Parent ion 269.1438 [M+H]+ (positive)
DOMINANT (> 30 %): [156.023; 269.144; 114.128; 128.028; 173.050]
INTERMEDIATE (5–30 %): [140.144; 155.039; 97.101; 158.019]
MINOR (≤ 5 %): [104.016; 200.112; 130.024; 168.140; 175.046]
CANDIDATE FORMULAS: C7H15F3N8 (-2.4 ppm), C12H20N4OS (+2.8 ppm), C10H25N2O2PS (-3.4 ppm), C9H18F2N4O3 (+6.8 ppm), C14H18F2N2O (-8.2 ppm); 17 CHNOPSFCl formulas within 10 ppm
FORMULA: C12H20N4OS
SMILES: CC(Sc1nnc[nH]1)C(=O)NC1CCCCCC1
NAME: N-cycloheptyl-2-(4H-1,2,4-triazol-3-ylsulfanyl)propanamide
INSTRUMENT: Bruker timsTOF Pro 2
COLLISION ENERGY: 20 eV
CCS: 166.8
